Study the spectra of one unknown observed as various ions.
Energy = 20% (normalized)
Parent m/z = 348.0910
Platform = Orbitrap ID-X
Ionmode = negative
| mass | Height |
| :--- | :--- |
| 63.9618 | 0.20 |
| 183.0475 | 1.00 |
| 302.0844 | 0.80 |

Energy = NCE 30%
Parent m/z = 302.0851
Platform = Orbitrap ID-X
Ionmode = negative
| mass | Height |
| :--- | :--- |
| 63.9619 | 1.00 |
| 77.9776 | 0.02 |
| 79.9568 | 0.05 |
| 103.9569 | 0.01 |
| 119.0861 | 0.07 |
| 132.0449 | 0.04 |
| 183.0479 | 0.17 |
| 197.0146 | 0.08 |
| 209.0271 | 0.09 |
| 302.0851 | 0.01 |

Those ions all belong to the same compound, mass 303.0928 from 348.0910 as [M+HCOO]-, 303.0924 from 302.0851 as [M-H]-.
Question: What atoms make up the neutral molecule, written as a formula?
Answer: C16H17NO3S
Question: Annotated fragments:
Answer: from the [M-H]- precursor, 209.0271 C10H9O3S-, 197.0146 C8H7NO3S-, 183.0479 C9H11O2S-, 79.9568 O3S-, 63.9619 O2S-
Question: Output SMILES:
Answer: Cc1ccc(CS(=O)(=O)CC(=O)Nc2ccccc2)cc1
Question: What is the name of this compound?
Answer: 2-[(4-methylbenzyl)sulfonyl]-N-phenylacetamide
